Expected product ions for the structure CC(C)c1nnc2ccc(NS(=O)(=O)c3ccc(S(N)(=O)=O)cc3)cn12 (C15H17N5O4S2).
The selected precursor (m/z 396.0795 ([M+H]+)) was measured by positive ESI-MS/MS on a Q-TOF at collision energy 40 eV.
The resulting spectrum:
396.081 103 C15H18N5O4S2+
219.974 28
184.018 61
176.106 999
175.099 37 C9H11N4+
161.083 150 C8H9N4+
156.012 42 C6H6NO2S+
149.096 25
148.075 680
80.038 36
